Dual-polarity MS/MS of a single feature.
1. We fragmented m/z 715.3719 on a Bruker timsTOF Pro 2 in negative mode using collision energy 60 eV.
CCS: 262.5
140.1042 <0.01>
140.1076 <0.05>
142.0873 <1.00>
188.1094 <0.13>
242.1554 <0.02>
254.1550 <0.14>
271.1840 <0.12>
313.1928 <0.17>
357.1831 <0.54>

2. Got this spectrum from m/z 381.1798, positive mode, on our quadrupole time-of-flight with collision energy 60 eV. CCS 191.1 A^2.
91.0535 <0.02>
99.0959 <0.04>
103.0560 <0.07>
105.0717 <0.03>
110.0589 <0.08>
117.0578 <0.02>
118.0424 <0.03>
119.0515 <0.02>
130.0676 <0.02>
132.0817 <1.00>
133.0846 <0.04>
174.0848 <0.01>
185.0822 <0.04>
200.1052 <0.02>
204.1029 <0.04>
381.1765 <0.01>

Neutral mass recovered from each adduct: 358.1896 from 715.3719 as [2M-H]-, 358.1906 from 381.1798 as [M+Na]+.
Which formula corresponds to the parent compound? C20H26N2O4
Major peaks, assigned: from the [M+Na]+ precursor, 132.0817 C9H10N+; 103.0560 C8H7+
Q: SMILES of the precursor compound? CC(=O)N1CCc2ccccc2C1CC(=O)N1CC(C(=O)O)CC1(C)C
